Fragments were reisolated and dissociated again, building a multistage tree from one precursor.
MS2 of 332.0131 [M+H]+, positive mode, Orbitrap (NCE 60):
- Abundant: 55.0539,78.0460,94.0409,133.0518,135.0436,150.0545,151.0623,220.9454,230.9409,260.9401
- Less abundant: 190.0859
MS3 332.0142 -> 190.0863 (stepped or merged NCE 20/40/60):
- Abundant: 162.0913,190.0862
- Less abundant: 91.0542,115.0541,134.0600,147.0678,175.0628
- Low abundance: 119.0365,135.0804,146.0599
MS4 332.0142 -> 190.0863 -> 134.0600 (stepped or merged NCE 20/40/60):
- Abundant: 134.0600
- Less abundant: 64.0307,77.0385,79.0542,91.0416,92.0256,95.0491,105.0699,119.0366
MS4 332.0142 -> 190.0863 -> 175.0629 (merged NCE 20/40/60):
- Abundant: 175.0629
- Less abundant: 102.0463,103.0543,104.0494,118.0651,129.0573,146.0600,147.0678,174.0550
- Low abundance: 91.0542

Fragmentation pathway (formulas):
C12H15INO2+ -(CH3I)-> C11H12NO2+ -(C3H4O)-> C8H8NO+
C12H15INO2+ -(CH3I)-> C11H12NO2+ -(CH3)-> C10H9NO2+
Q: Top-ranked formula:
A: C12H14INO2
Q: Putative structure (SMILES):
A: c1cc(OC)c(I)c(C2=NC(C)(C)CO2)c1
